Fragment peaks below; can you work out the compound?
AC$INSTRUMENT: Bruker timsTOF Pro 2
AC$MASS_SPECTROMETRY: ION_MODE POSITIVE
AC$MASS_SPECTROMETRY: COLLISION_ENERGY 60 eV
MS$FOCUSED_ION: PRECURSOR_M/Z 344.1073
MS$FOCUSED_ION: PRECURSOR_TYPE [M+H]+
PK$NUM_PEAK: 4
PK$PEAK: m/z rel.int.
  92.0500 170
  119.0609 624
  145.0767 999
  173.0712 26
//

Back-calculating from [M+H]+, 344.1073 - 1.0073 yields a neutral mass of 343.1000 Da.
Formula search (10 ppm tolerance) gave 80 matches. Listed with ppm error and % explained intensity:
C17H15ClFN5 +0.1 ppm, 100%
C10H17N9OS2 +0.8 ppm, 100%
C17H17N3O3S +2.8 ppm, 100%
C13H17N3O8 -4.5 ppm, 100%
Candidates C17H17N3O3S and C13H17N3O8 explain the spectrum equally; C17H17N3O3S is correct (+2.8 ppm, RDBE 11).
Fragment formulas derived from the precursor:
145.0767 C9H9N2+, loss of C8H9NO3S
119.0609 C7H7N2+, loss of C10H11NO3S
92.0500 C6H6N+, loss of C11H12N2O3S
Interpreted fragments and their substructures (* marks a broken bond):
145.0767 *Cc1cn2cccc(C)c2n1
119.0609 *c1cn2cccc(*)c2n1
92.0500 *Nc1ccccc1*
ID: c1ccc(NC(=O)Cc2cn3cccc(C)c3n2)c(S(C)(=O)=O)c1  FORMULA: C17H17N3O3S
